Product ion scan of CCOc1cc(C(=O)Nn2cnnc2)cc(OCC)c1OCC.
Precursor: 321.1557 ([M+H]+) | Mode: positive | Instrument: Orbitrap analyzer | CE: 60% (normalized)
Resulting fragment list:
mz,intensity
70.0396,100
79.0538,4
107.0488,5
111.0297,7
125.0594,7
140.0338,28
153.0177,8
181.0496,4
